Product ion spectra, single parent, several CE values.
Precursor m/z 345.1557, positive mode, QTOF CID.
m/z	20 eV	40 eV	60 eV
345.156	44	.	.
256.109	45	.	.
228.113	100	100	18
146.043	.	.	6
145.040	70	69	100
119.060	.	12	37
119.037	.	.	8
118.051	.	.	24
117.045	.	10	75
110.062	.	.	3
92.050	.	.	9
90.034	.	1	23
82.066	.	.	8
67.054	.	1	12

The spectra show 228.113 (C13H14N3O+) as the strongest signal at low energy, with 145.040 (C8H5N2O+) taking its place at high energy.
Adduct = [M+H]+
Fragments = 256.109 C14H14N3O2+, 228.113 C13H14N3O+, 145.040 C8H5N2O+, 119.060 C7H7N2+, 117.045 C7H5N2+, 90.034 C6H4N+, 67.054 C5H7+
Formula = C17H20N4O4
Smiles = COC(=O)CNC(=O)C1(NC(=O)c2ccc3[nH]ncc3c2)CCCC1
